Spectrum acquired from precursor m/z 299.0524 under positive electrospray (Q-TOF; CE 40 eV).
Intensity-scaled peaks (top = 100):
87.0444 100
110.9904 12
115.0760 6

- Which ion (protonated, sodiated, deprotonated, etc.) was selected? [M+H]+
- Formula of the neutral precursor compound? C12H14N2O3S2
- SMILES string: c1ccsc1-c1nnc(SCCCC(=O)OCC)o1
- Which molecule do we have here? ethyl 4-{[5-(thiophen-2-yl)-1,3,4-oxadiazol-2-yl]sulfanyl}butanoate
